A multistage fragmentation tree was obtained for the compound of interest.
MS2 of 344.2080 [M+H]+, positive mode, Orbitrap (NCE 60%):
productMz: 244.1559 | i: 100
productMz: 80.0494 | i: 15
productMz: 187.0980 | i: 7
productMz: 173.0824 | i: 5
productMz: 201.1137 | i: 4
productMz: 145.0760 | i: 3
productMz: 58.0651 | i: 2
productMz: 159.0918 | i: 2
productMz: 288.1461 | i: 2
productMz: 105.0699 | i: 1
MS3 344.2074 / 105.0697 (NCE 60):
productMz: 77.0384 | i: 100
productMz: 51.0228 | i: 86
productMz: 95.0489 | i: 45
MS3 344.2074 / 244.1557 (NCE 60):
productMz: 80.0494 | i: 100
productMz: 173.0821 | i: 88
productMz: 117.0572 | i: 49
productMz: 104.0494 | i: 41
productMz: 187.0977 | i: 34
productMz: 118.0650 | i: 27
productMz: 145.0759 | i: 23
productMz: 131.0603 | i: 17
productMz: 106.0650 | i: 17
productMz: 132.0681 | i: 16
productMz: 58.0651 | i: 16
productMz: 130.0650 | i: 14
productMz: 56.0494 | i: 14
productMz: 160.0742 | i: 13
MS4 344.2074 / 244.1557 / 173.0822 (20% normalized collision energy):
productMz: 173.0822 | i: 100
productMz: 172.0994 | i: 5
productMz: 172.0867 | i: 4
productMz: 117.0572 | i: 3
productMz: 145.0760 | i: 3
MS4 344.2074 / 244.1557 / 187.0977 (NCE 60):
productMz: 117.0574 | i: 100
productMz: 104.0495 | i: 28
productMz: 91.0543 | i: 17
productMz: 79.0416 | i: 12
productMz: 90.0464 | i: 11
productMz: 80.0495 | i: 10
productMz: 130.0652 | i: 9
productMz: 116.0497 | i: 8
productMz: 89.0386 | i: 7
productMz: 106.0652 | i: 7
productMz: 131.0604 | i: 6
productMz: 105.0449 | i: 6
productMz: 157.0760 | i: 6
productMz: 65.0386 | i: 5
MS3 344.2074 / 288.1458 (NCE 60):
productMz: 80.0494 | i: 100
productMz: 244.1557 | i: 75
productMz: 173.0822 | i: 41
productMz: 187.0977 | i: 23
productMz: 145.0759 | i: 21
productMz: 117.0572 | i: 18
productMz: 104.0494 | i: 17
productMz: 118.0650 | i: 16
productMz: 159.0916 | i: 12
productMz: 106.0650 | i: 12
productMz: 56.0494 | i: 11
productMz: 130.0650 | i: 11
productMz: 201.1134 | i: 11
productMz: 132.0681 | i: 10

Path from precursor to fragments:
C18H26N5O2+, minus C5H8O2 gives C13H18N5+, minus C4H9N gives C9H9N4+
C18H26N5O2+, minus C5H8O2 gives C13H18N5+, minus C3H7N gives C10H11N4+
C18H26N5O2+, minus C4H8 gives C14H18N5O2+
FORMULA: C18H25N5O2
SMILES: CC(C)(C)OC(=O)N1CCCN(c2cc(-c3ccncc3)[nH]n2)CC1
